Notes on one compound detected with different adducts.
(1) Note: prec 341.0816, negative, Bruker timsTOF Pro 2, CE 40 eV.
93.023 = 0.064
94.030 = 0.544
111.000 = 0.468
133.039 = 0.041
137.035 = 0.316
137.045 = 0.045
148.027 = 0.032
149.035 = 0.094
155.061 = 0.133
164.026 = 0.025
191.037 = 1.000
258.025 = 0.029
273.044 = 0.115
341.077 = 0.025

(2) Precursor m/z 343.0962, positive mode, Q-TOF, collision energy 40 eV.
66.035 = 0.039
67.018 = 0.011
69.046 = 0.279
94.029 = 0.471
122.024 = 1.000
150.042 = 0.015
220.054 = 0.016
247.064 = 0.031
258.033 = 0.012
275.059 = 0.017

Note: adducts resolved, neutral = 342.0889 from 341.0816 as [M-H]-, 342.0889 from 343.0962 as [M+H]+.
FORMULA: C17H15ClN4O2
FRAGMENTS: from the [M+H]+ precursor, 247.064 C13H12ClN2O+; 122.024 C6H4NO2+; 94.029 C5H4NO+; 69.046 C3H5N2+; 66.035 C4H4N+
SMILES: O=C(NCC(c1ccc(Cl)cc1)n1ccnc1)c1cc[nH]c(=O)c1
NAME: N-[2-(4-chlorophenyl)-2-(1H-imidazol-1-yl)ethyl]-2-oxo-1,2-dihydropyridine-4-carboxamide
